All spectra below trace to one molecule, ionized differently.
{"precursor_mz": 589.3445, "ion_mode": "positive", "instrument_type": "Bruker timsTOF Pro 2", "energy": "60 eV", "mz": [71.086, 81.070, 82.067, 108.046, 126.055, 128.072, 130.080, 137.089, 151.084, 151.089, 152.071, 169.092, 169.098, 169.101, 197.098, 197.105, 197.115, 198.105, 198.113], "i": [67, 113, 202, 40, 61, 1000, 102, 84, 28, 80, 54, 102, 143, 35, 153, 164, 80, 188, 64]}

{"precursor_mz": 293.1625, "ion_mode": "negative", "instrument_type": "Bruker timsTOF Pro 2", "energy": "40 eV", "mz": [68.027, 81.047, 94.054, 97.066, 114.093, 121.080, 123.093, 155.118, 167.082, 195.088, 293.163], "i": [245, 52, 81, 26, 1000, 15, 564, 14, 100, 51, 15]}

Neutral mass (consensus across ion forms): 294.1686 from 589.3445 as [2M+H]+, 294.1698 from 293.1625 as [M-H]-
{"formula": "C14H22N4O3", "fragments": "from the [2M+H]+ precursor, 152.071 C8H10NO2+, 128.072 C6H10NO2+, 82.067 C5H8N+, 81.070 C6H9+, 71.086 C5H11+", "smiles": "CC(C)CCC(=O)NC1CC(C(=O)O)CC1n1ccnn1"}
